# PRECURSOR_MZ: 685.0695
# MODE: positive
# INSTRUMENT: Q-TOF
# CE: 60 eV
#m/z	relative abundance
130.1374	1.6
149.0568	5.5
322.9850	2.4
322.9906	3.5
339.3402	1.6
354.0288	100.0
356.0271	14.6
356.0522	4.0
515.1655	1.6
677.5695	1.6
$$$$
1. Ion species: [2M+Na]+
2. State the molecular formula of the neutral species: C12H12Cl2FN5O
